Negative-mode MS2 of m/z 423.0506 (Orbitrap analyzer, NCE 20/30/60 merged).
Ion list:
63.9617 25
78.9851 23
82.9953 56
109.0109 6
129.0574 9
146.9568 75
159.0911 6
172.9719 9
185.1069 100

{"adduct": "[M-H]-", "neutral_mass": "424.0585", "precursor_ion": "C18H19N2O4S3-", "fragments": "185.1069 C12H13N2-; 146.9568 C4H3O2S2-; 129.0574 C9H7N-; 82.9953 C4H3S-; 78.9851 CH3O2S-; 63.9617 O2S-", "formula": "C18H20N2O4S3", "rdbe": "10", "groups": "secondary amine; benzene ring; indole; thiophene", "smiles": "O=S1(=O)CC(NCCc2c[nH]c3ccccc23)C(S(=O)(=O)c2cccs2)C1"}
